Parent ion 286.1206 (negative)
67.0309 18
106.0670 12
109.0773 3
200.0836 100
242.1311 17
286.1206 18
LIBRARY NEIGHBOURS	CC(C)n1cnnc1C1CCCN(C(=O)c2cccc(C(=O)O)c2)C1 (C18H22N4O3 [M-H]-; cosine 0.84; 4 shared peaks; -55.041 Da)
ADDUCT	[M-H]-
CANDIDATE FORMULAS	C15H17N3O3 (+3.1 ppm), C14H22ClNO3 (-3.3 ppm), C11H23ClFNO4 (-7.3 ppm), C10H23F2N3S2 (-7.9 ppm), C15H20ClF2N (+9.2 ppm); 27 CHNOPSFCl formulas within 10 ppm
FORMULA	C15H17N3O3
PRECURSOR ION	C15H16N3O3-
FRAGMENTS	242.1311 C14H16N3O-; 200.0836 C11H10N3O-; 106.0670 C7H8N-; 67.0309 C3H3N2-
SMILES	Cc1ccc(NC(=O)c2cnn(C(C)C)c2)cc1C(=O)O
INSTRUMENT	Bruker timsTOF Pro 2
COLLISION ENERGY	20/40/60 eV combined
CCS	167.5
